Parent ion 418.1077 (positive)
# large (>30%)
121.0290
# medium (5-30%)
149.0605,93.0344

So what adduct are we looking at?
[M+H]+
What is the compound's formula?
C19H19N3O6S
Predicted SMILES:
CCOc1ccccc1C(=O)Oc1cc(N)n(S(=O)(=O)c2ccc(OC)cc2)n1
MS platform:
Bruker timsTOF Pro 2
Which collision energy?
60 eV
Collision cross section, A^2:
285.6
